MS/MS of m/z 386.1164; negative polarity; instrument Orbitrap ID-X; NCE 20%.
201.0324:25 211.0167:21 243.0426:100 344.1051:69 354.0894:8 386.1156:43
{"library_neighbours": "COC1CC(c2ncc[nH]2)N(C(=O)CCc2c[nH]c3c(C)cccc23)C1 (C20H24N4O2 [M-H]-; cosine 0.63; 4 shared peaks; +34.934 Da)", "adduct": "[M-H]-", "formula": "C19H21N3O4S", "fragments": "344.1051 C17H18N3O3S-; 211.0167 C8H7N2O3S-; 201.0324 C7H9N2O3S-", "smiles": "COc1ccc(S(=O)(=O)NCCc2c[nH]c3ccccc23)cc1NC(C)=O"}
